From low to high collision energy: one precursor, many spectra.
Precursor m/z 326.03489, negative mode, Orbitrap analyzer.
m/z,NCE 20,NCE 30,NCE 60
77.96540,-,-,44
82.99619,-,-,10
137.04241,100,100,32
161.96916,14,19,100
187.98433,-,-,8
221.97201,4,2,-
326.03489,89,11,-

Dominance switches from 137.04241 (C8H9S-) to 161.96916 (C4H4NO2S2-) across the collision energy range.
1. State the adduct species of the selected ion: [M-H]-
2. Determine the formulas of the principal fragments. 161.96916 C4H4NO2S2-; 137.04241 C8H9S-; 77.96540 NO2S-
3. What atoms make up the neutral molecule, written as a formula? C14H17NO2S3
4. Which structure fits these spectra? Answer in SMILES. Cc1ccccc1CSCCNS(=O)(=O)c1cccs1
